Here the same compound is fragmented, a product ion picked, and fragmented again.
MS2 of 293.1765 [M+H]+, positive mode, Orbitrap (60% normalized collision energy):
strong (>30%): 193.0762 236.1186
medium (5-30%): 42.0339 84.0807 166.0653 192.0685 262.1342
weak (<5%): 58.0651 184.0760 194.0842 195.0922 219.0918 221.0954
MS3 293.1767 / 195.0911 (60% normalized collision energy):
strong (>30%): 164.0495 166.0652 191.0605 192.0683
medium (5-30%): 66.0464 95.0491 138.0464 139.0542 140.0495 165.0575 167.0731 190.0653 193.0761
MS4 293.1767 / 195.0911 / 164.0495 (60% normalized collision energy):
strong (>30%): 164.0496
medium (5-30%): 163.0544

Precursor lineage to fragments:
C18H21N4+, minus C5H10N2 gives C13H11N2+, minus CH5N gives C12H6N+
Question: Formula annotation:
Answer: C18H20N4
Question: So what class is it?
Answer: Dibenzodiazepines
Question: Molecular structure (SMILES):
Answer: c12ccccc1Nc1ccccc1N=C2N1CCN(C)CC1
Question: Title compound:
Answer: Deschloroclozapine
